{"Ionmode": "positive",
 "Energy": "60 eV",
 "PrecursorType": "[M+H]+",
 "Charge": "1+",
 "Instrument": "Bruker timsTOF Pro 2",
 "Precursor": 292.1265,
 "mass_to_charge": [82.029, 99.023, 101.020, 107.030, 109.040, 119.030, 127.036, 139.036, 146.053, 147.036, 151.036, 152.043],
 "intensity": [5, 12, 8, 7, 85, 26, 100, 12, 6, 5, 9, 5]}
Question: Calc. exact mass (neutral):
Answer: 291.1183
Question: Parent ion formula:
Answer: C15H16F2N3O+
Question: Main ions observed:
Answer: 152.043 C9H6F2+; 151.036 C9H5F2+; 139.036 C8H5F2+; 127.036 C7H5F2+; 109.040 C5H5N2O+; 107.030 C7H4F+
Question: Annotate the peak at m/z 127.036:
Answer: C7H5F2+
Question: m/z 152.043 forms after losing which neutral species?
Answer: C6H10N3O
Question: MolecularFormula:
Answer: C15H15F2N3O
Question: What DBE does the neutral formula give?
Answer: 9
Question: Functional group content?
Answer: amide, benzene ring, pyrazole, aryl fluoride
Question: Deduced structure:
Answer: Cn1cc(C(=O)NCC2(c3ccc(F)cc3F)CC2)cn1
